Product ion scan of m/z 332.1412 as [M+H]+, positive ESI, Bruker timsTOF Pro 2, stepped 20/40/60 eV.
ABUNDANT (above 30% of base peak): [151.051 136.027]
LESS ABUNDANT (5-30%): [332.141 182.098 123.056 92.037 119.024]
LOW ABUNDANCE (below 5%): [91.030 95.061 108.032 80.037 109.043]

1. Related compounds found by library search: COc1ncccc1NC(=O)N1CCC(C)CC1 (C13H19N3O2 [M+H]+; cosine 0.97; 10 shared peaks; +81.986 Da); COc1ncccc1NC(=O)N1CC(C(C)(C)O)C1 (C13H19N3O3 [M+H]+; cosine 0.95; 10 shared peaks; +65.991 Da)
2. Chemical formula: C17H18FN3O3
3. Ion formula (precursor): C17H19FN3O3+
4. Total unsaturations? 10
5. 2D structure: COc1ncccc1NC(=O)N1CCOC(c2ccc(F)cc2)C1
